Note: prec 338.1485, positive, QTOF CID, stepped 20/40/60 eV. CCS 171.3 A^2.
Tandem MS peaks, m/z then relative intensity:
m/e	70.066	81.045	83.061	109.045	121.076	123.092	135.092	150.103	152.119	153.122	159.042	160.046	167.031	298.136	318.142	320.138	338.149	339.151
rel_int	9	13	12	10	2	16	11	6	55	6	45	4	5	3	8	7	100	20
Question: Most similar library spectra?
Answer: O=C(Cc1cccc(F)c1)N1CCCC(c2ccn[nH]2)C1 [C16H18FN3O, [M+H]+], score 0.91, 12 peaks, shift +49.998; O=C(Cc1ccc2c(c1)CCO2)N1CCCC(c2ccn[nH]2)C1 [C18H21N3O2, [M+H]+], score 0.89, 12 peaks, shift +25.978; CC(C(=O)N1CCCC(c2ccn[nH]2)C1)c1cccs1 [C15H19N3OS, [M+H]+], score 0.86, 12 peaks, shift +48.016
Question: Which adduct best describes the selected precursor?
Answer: [M+H]+
Question: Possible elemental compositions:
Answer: C9H17F2N9O3 (-3.0 ppm), C17H18F3N3O (+3.0 ppm), C9H22F3N5O3S (+5.0 ppm), C11H21ClFN7O2 (-5.1 ppm); 48 CHNOPSFCl formulas within 10 ppm
Question: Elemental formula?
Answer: C17H18F3N3O
Question: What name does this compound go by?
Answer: 1-[3-(1H-pyrazol-5-yl)piperidin-1-yl]-2-[4-(trifluoromethyl)phenyl]ethan-1-one
Question: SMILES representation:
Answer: O=C(Cc1ccc(C(F)(F)F)cc1)N1CCCC(c2ccn[nH]2)C1
